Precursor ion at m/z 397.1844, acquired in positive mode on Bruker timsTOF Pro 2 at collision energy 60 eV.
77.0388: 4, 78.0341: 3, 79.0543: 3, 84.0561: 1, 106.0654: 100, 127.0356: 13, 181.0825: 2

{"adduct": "[M+H]+", "candidate_formulas": "C22H22F2N4O (+2.4 ppm), C16H24N6O6 (+3.5 ppm), C17H22F6N4 (+5.7 ppm), C19H28F4O2S (+6.3 ppm); 102 CHNOPSFCl formulas within 10 ppm", "formula": "C22H22F2N4O", "precursor_ion": "C22H23F2N4O+", "smiles": "O=C(Nc1ccn(CCc2ccncc2)n1)C1(c2ccc(F)cc2F)CCCC1", "name": "1-(2,4-difluorophenyl)-N-{1-[2-(pyridin-4-yl)ethyl]-1H-pyrazol-3-yl}cyclopentane-1-carboxamide"}
